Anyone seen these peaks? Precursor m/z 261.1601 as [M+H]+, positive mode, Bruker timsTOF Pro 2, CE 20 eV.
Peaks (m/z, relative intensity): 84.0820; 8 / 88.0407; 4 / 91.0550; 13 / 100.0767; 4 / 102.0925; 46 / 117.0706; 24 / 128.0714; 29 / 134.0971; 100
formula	C15H20N2O2
smiles	O=C(NC1CC1c1ccccc1)N(CCO)C1CC1
